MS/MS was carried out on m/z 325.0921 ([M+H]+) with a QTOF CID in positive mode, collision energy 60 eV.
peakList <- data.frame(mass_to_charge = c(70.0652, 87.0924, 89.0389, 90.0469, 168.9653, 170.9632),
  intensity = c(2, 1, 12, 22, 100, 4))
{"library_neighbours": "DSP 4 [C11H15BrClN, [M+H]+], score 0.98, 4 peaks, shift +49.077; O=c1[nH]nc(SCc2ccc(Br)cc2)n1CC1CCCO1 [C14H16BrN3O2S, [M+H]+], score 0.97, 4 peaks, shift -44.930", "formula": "C15H21BrN2O", "smiles": "CCC(Cc1ccccc1Br)C(=O)N1CCC(N)C1", "name": "1-(3-aminopyrrolidin-1-yl)-2-[(2-bromophenyl)methyl]butan-1-one"}
